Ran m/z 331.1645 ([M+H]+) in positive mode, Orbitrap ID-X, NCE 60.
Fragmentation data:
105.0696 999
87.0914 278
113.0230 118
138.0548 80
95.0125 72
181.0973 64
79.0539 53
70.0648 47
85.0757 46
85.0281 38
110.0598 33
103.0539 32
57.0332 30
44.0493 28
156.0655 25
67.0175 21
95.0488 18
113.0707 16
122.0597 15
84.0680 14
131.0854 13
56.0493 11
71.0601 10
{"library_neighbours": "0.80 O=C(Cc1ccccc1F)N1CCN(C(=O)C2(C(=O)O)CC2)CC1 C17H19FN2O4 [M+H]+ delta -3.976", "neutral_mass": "330.1580", "candidate_formulas": "C12H23N6O3P (+0.9 ppm), C18H22N2O4 (-2.2 ppm), C9H24FN6O4P (-2.6 ppm); 22 CHNOPSFCl formulas within 5 ppm", "formula": "C18H22N2O4", "smiles": "Cc1ccc(CC(=O)N2CCN(C(=O)C3CC3C(=O)O)CC2)cc1"}
